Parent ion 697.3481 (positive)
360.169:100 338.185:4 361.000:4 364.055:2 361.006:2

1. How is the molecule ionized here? [2M+Na]+
2. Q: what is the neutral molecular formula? C20H23N3O2
3. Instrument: Bruker timsTOF Pro 2
4. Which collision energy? 20 eV
5. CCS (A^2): 266.0
